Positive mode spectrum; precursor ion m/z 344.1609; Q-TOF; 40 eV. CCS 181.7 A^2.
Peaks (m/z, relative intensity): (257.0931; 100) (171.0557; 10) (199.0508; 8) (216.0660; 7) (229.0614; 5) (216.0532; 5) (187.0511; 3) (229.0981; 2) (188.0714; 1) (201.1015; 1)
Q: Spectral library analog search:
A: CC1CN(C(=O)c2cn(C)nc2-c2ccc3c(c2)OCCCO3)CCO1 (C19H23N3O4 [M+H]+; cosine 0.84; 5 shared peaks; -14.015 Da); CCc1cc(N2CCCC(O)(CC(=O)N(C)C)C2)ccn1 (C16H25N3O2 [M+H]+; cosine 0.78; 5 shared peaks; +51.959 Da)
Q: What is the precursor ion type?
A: [M+H]+
Q: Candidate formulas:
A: C9H23FN7O4P (+0.9 ppm), C18H21N3O4 (+1.2 ppm), C15H28ClF2NOS (-3.5 ppm), C16H26FN3S2 (-4.6 ppm), C19H22FN3S (+5.2 ppm); 51 CHNOPSFCl formulas within 10 ppm
Q: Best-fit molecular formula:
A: C18H21N3O4
Q: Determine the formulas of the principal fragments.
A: 257.0931 C14H13N2O3+; 229.0614 C12H9N2O3+; 199.0508 C11H7N2O2+; 187.0511 C10H7N2O2+; 171.0557 C10H7N2O+
Q: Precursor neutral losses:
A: C4H9NO (morpholine) to 257.0931
Q: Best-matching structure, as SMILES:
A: Cn1cc(C(=O)N2CCOCC2)c(-c2ccc3c(c2)OCCCO3)n1
